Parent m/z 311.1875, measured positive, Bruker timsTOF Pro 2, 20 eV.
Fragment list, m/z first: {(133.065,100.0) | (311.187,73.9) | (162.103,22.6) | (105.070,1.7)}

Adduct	[M+H]+
Formula	C18H22N4O
Fragments	162.103 C9H12N3+, 133.065 C9H9O+
Smiles	CCc1ccccc1C(=O)NC1CCCN(c2ncccn2)C1
Name	2-ethyl-N-[1-(pyrimidin-2-yl)piperidin-3-yl]benzamide
